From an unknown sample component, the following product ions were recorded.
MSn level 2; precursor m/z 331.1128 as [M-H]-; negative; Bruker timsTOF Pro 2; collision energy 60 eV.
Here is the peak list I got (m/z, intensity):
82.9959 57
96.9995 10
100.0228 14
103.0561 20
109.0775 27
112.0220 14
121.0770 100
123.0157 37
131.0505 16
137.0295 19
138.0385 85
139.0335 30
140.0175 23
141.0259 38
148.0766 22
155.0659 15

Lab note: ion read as [M-H]-, so M = 331.1128 + 1.0073 = 332.1201 Da.
74 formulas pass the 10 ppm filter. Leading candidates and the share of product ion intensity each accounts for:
C10H20N8OS2 -0.2 ppm, 100%
C14H21FN2O4S -1.6 ppm, 100%
C17H20N2O3S +1.8 ppm, 100%
C17H20N2O3S or C10H20N8OS2? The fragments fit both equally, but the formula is C17H20N2O3S (+1.8 ppm, RDBE 9).
Interpretation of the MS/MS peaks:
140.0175 C6H6NOS-, loss of C11H13NO2
139.0335 C6H7N2S-, loss of C11H12O3
138.0385 C7H8NS-, loss of C10H11NO3
123.0157 C6H5NS-, loss of C11H14NO3
82.9959 C4H3S-, loss of C13H16N2O3
Interpreted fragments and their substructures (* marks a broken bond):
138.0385 *C(C)c1csc(CC)n1
We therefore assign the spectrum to CCc1nc(C(C)NC(=O)CCc2ccc(C(=O)O)cc2)cs1, a compound of formula C17H20N2O3S.
